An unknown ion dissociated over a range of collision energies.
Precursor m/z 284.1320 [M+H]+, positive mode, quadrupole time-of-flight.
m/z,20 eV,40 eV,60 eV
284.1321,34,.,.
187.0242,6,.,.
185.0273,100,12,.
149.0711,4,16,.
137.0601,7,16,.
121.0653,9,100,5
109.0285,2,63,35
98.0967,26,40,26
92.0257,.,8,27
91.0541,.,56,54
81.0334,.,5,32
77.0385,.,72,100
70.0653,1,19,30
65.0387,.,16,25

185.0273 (C8H9O3S+) is most intense at low collision energy but is overtaken by 77.0385 (C6H5+) at high collision energy.
Note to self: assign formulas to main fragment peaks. 185.0273 C8H9O3S+, 121.0653 C8H9O+, 98.0967 C6H12N+, 92.0257 C6H4O+, 91.0541 C7H7+, 77.0385 C6H5+, 70.0653 C4H8N+, 65.0387 C5H5+
Based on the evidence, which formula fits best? C14H21NO3S
Structure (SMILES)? N1(S(=O)(=O)c2ccc(OCC)cc2)CCCCCC1
